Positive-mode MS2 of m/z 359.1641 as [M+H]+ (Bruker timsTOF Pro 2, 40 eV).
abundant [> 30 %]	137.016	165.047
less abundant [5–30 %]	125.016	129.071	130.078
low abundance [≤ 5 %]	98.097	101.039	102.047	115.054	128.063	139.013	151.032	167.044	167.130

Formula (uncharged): C19H23ClN4O. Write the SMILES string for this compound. O=C(N1CCCC(Cn2cncn2)C1)C1(c2ccc(Cl)cc2)CCC1.
